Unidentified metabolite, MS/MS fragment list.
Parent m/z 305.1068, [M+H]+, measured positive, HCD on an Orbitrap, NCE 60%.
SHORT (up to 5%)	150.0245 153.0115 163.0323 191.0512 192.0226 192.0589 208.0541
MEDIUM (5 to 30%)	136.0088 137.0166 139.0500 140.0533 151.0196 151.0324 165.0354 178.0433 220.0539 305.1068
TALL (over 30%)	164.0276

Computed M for [M+H]+: 305.1068 - 1.0073 = 304.0995
A 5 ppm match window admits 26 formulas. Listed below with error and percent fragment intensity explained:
C8H15F3N4O5 +0.2 ppm, 78%
C14H16N4O2S +0.4 ppm, 98%
C9H17ClN8S +3.2 ppm, 91%
C11H17FN4O3S -3.3 ppm, 93%
C11H14F2N4O4 +4.0 ppm, 82%
In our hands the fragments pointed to C14H16N4O2S: +0.4 ppm, RDBE 9.
Observed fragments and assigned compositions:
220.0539 C10H10N3OS+, loss of C4H7NO
178.0433 C8H8N3S+, loss of C6H9NO2
165.0354 C7H7N3S+, loss of C7H10NO2
164.0276 C7H6N3S+, loss of C7H11NO2
151.0196 C6H5N3S+, loss of C8H12NO2
139.0500 C6H7N2O2+, loss of C8H10N2S
137.0166 C6H5N2S+, loss of C8H12N2O2
Fragments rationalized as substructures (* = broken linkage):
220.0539 *C1CN(c2nc3cnccc3s2)CCO1
151.0196 *N(*)c1nc2cnccc2s1
137.0166 *c1nc2cnccc2s1
Conclusion: N-cyclopropyl-4-{[1,3]thiazolo[4,5-c]pyridin-2-yl}morpholine-2-carboxamide, C14H16N4O2S, c12ccncc1nc(N1CCOC(C(=O)NC3CC3)C1)s2.
Some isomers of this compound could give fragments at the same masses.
